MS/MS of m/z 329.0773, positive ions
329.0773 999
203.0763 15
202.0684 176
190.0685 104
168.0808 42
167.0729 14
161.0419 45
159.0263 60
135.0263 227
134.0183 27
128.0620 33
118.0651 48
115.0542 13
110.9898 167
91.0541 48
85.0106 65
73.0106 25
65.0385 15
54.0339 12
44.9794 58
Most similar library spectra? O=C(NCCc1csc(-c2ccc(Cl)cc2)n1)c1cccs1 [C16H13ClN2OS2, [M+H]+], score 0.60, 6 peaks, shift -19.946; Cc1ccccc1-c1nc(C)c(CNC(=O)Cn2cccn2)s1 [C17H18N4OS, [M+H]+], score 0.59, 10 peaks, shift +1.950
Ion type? [M+H]+
Formula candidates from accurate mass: C17H16N2OS2 (-1.2 ppm), C13H19ClF2O3S (-3.4 ppm), C10H13N6O5P (+4.6 ppm); 47 CHNOPSFCl formulas within 5 ppm
Provide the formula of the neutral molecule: C17H16N2OS2
Assigned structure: Cc1ccccc1-c1nc(C)c(CNC(=O)c2ccsc2)s1
MS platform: Orbitrap ID-X, MSn scans merged into one pseudo-MS2
CE: merged NCE 15/20/40/45/60
